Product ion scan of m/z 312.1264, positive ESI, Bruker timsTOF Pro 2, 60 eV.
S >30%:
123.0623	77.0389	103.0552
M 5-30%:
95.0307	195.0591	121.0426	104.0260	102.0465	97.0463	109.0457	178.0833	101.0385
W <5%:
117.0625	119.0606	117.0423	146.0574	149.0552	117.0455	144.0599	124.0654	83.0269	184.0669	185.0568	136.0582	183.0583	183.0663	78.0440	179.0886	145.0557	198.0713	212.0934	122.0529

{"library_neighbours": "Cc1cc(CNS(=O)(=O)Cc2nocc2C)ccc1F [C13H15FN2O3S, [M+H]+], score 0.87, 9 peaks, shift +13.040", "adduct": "[M+H]+", "candidate_formulas": "C10H22ClN5O2S (+2.7 ppm), C16H14FN5O (+2.8 ppm), C12H22FNO5S (-3.7 ppm), C13H20F3NO2S (+7.8 ppm), C11H21NO9 (-8.1 ppm); 35 CHNOPSFCl formulas within 10 ppm", "formula": "C16H14FN5O", "groups": "amide; benzene ring; aryl fluoride", "name": "N-[(4-fluoro-3-methylphenyl)methyl]-4-(1H-1,2,3,4-tetrazol-1-yl)benzamide", "smiles": "c1(C(=O)NCc2ccc(F)c(C)c2)ccc(-n2cnnn2)cc1"}
